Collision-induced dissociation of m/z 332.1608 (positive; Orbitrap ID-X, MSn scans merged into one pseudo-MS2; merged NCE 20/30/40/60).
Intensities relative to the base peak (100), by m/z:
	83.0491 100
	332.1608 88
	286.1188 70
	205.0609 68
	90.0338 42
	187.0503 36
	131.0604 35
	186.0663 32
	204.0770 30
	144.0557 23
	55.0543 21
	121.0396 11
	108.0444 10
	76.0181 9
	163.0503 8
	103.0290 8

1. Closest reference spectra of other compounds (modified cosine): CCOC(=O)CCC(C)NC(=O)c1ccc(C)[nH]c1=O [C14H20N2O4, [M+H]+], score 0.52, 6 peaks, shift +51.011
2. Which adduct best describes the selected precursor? [M+H]+
3. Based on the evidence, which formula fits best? C17H21N3O4
4. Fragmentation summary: 286.1188 C15H16N3O3+, 187.0503 C10H7N2O2+, 83.0491 C5H7O+
5. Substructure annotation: amide, pyridine, pyrimidine
6. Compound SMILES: CCOC1COCCC1NC(=O)c1cccn2c(=O)cc(C)nc12
